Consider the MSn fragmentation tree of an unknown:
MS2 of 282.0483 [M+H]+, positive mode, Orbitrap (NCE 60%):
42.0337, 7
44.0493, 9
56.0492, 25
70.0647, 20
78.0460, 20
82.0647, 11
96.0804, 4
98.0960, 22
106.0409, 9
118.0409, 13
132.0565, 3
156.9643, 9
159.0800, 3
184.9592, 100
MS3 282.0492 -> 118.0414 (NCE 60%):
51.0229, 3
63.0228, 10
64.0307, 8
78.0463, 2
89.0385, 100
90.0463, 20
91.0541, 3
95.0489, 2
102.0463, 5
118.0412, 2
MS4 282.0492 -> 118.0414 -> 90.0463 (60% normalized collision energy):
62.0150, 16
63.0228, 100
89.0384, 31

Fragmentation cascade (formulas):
C13H17BrNO+ -(C5H11BrN)-> C8H6O+ -(CO)-> C7H6+
formula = C13H16BrNO
smiles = Brc1ccc2c(c1)CCC1(CCNCC1)O2
